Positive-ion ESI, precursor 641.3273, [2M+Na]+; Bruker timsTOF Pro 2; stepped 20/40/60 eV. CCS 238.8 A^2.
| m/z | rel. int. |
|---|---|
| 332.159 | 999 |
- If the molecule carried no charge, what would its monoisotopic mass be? 309.1689
- MolecularFormula: C15H23N3O4
